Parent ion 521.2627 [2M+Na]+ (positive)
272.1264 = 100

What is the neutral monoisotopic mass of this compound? 249.1365. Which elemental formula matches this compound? C14H19NO3. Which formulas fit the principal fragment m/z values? 272.1264 C14H19NNaO3+. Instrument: Bruker timsTOF Pro 2. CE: 40 eV. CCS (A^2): 225.2.
